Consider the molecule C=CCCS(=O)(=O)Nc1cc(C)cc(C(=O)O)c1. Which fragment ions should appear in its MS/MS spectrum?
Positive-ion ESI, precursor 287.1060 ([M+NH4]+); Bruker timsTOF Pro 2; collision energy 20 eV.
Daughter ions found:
| peak_mz | Relative | Ion |
| :-: | :-: | :-: |
| 106.066 | 4 | C7H8N+ |
| 108.082 | 5 | C7H10N+ |
| 134.060 | 10 | C8H8NO+ |
| 151.063 | 100 | C8H9NO2+ |
| 152.070 | 28 | C8H10NO2+ |
| 160.111 | 2 |  |
| 164.072 | 13 |  |
| 198.022 | 3 | C8H8NO3S+ |
| 202.089 | 3 |  |
| 206.112 | 3 |  |
| 206.118 | 5 |  |
| 270.081 | 2 | C12H16NO4S+ |
